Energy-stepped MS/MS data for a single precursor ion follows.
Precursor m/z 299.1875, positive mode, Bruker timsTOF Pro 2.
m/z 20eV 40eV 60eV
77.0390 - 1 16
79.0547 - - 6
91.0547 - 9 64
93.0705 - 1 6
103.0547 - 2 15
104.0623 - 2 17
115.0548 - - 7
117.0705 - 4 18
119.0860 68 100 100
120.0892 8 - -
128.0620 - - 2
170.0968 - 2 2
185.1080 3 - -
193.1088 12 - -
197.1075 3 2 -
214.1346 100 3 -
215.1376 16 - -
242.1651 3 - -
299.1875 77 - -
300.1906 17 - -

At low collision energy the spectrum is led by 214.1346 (C13H16N3+); at high energy, 119.0860 (C9H11+) takes over.
Adduct: [M+H]+
Fragments: 214.1346 C13H16N3+, 193.1088 C9H13N4O+, 119.0860 C9H11+, 117.0705 C9H9+, 104.0623 C8H8+, 103.0547 C8H7+, 91.0547 C7H7+, 77.0390 C6H5+
Formula: C17H22N4O
Smiles: Cc1ccc(C)c(CNc2cnn(CC(=O)NC3CC3)c2)c1
